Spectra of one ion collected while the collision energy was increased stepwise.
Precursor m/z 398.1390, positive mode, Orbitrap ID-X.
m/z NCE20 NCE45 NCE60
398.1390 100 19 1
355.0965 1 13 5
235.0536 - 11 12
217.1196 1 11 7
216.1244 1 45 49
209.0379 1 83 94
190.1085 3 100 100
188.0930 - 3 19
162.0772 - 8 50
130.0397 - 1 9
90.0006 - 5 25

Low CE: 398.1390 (C18H20N7O2S+) most intense. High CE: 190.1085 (C9H12N5+) most intense.
1. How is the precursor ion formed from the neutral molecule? [M+H]+
2. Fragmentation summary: 355.0965 C16H15N6O2S+; 235.0536 C11H11N2O2S+; 217.1196 C10H13N6+; 216.1244 C11H14N5+; 209.0379 C9H9N2O2S+; 190.1085 C9H12N5+; 188.0930 C9H10N5+; 162.0772 C7H8N5+
3. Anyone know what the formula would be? C18H19N7O2S
4. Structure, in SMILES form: c1nc(N2CCN(C3=NS(=O)(=O)c4ccccc43)CC2)c2ncn(CC)c2n1
